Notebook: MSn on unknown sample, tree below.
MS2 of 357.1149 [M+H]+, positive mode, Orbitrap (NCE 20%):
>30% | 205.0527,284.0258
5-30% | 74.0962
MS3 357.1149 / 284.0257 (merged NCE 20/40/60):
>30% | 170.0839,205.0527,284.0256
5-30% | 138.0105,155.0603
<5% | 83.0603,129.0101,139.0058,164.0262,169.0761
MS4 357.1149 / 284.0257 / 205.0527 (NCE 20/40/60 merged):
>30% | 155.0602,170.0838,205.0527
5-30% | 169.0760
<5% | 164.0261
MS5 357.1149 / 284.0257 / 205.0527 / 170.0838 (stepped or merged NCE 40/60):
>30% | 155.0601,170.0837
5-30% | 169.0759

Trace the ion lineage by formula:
C15H22ClN4O2S+, minus C4H11N gives C11H11ClN3O2S+, minus HNO2S gives C11H10ClN2+, minus Cl gives C11H10N2+
Proposed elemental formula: C15H21ClN4O2S. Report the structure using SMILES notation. CCN(CC)S(=O)(=O)NC(c1ccc(Cl)cc1)c1nccn1C.
